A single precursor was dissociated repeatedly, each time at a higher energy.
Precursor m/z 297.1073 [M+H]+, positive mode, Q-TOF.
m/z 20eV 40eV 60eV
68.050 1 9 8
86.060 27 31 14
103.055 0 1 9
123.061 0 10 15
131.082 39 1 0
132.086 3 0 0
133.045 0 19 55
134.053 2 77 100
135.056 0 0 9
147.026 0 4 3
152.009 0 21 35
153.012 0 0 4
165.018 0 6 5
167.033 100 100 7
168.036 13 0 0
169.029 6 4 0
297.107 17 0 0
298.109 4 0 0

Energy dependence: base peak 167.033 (C9H8FS+) at low CE -> 134.053 (C9H7F+) at high CE.
Major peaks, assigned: 167.033 C9H8FS+; 152.009 C8H5FS+; 134.053 C9H7F+; 133.045 C9H6F+; 131.082 C5H11N2O2+; 123.061 C8H8F+; 86.060 C4H8NO+
Best-fit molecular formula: C14H17FN2O2S
What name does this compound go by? N-(6-fluoro-3,4-dihydro-2H-1-benzothiopyran-4-yl)-4-hydroxypyrrolidine-2-carboxamide
Deduced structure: O=C(NC1CCSc2ccc(F)cc21)C1CC(O)CN1
